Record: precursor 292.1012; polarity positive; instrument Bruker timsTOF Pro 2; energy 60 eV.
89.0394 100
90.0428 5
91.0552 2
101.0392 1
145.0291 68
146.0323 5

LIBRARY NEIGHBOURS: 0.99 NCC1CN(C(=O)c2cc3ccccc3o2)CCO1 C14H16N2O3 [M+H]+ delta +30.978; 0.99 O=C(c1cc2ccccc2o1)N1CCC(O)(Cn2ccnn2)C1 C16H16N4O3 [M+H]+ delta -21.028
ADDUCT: [M+H]+
NEUTRAL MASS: 291.0929
FORMULA: C15H17NO3S
GROUPS: amide; benzene ring; furan
SMILES: CS(=O)C1(CNC(=O)c2cc3ccccc3o2)CCC1
